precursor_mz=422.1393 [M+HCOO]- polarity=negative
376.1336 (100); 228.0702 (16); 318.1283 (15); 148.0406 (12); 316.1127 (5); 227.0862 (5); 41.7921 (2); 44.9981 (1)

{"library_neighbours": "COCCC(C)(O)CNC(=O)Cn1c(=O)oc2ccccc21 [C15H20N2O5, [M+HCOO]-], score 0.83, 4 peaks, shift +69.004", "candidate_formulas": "C18H23N3O4S (+0.5 ppm), C13H30Cl2N3O3P (+2.4 ppm), C13H23F4N3O3S (+3.9 ppm), C23H20FNO3 (-4.3 ppm), C14H22F2N5O3P (-4.6 ppm); 50 CHNOPSFCl formulas within 5 ppm", "formula": "C18H23N3O4S", "neutral_losses": "CH2O2 (formic acid from the adduct) to 376.1336", "smiles": "CCC(C)NS(=O)(=O)c1ccc(OCC(=O)NCc2ccncc2)cc1", "instrument": "Orbitrap ID-X", "collision_energy": "NCE 20%"}
